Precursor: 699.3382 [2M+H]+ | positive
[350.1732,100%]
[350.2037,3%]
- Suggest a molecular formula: C18H19N7O
- Assigned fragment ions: 350.1732 C18H20N7O+
- MS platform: Bruker timsTOF Pro 2
- Which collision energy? 20 eV
- CCS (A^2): 277.6
